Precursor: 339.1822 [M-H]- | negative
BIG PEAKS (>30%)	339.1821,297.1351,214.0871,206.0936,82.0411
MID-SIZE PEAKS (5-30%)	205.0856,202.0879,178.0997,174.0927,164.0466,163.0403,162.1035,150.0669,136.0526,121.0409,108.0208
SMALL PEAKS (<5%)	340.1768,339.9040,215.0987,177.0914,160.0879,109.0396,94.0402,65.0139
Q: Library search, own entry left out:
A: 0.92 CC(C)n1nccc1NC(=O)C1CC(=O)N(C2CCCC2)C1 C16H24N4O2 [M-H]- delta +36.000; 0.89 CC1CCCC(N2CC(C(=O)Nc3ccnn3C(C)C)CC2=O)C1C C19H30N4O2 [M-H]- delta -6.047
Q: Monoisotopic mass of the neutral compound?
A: 340.1899
Q: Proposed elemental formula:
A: C19H24N4O2
Q: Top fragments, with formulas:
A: 297.1351 C16H17N4O2-, 214.0871 C13H12NO2-, 206.0936 C10H12N3O2-, 202.0879 C12H12NO2-, 162.1035 C9H12N3-, 136.0526 C6H6N3O-, 108.0208 C4H2N3O-, 82.0411 C3H4N3-
Q: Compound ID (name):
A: 1-[(4-methylphenyl)methyl]-5-oxo-N-[1-(propan-2-yl)-1H-pyrazol-5-yl]pyrrolidine-3-carboxamide
Q: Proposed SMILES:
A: C1C(=O)N(Cc2ccc(C)cc2)CC1C(=O)Nc1ccnn1C(C)C
Q: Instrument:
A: Bruker timsTOF Pro 2
Q: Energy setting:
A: 40 eV
Q: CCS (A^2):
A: 197.6
